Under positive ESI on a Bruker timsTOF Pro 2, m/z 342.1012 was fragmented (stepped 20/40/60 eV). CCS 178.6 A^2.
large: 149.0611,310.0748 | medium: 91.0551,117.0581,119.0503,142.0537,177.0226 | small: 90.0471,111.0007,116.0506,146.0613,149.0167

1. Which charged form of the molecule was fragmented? [M+H]+
2. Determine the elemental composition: C18H16ClN3O2
3. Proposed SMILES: COCc1ccccc1C(=O)Nc1ccn(-c2ccccc2Cl)n1
